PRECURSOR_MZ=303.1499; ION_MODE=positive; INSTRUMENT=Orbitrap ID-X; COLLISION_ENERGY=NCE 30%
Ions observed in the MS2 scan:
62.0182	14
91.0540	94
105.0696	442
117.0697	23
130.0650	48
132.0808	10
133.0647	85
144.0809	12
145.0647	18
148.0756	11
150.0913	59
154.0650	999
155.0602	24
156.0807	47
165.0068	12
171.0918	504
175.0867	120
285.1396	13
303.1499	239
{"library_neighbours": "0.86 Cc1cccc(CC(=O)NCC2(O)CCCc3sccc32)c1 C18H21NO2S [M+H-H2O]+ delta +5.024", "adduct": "[M+H]+", "neutral_mass": "302.1419", "formula": "C20H18N2O", "groups": "amide; benzene ring", "smiles": "O=C(CCc1ccccc1)NN=Cc1cccc2ccccc12"}
